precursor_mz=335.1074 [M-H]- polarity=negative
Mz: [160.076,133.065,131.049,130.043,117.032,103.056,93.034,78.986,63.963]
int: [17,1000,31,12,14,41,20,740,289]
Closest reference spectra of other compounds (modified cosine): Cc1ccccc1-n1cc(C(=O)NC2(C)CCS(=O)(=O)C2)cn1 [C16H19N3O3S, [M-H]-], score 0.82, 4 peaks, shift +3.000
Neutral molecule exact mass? 336.1144
Which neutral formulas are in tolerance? C16H17F5O2 (-0.6 ppm), C11H23F2O7P (-0.8 ppm), C16H20N2O4S (+0.9 ppm), C19H16F4O (+2.8 ppm), C16H20F4OS (-7.2 ppm); 76 CHNOPSFCl formulas within 10 ppm
Elemental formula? C16H20N2O4S
State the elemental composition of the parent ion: C16H19N2O4S-
Report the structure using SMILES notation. Cc1c(CNC(=O)N2CCC(S(C)(=O)=O)C2)oc2ccccc12
Instrument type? Bruker timsTOF Pro 2
CE: 60 eV
Collision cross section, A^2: 179.9
